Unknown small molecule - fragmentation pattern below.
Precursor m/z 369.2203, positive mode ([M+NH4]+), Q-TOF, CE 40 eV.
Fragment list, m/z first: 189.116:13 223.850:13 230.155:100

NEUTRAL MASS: 351.1868
PRECURSOR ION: C19H33N2O3S+
FRAGMENTS: 230.155 C15H20NO+, 189.116 C12H15NO+
FORMULA: C19H29NO3S
RDBE: 6
GROUPS: amide; sulfone; benzene ring
SMILES: CC(C)CS(=O)(=O)CCC(=O)N1CCCC(c2ccccc2)CC1
